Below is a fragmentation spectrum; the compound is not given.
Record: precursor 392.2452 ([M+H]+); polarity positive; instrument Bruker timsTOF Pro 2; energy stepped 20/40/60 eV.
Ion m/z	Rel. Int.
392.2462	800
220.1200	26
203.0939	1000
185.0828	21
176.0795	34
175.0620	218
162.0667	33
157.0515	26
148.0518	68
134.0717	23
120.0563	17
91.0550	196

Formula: C23H29N5O
Smiles: CCn1cc(-c2nn(C)cc2C(=O)NCC2(Cc3ccccc3)CCCC2)cn1
Name: N-[(1-benzylcyclopentyl)methyl]-1'-ethyl-1-methyl-1H,1'H-[3,4'-bipyrazole]-4-carboxamide
